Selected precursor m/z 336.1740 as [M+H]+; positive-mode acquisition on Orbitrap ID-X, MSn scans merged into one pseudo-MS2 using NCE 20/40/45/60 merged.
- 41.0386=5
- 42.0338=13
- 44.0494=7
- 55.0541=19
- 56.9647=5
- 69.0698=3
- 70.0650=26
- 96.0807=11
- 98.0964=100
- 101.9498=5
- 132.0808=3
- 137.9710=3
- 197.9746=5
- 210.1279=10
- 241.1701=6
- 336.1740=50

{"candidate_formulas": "C17H25N3O2S (-0.1 ppm), C15H19F2N7 (-0.8 ppm), C15H27FNO4P (+1.6 ppm), C10H25N9S2 (-2.1 ppm), C12H25F4N3OS (+3.8 ppm); 16 CHNOPSFCl formulas within 5 ppm", "formula": "C17H25N3O2S", "precursor_ion": "C17H26N3O2S+", "fragments": "98.0964 C6H12N+; 96.0807 C6H10N+; 70.0650 C4H8N+; 55.0541 C4H7+; 42.0338 C2H4N+", "class": "Indoles and derivatives / Indoles", "name": "naratriptan", "smiles": "CNS(=O)(=O)CCc1ccc2[nH]cc(C3CCN(C)CC3)c2c1"}
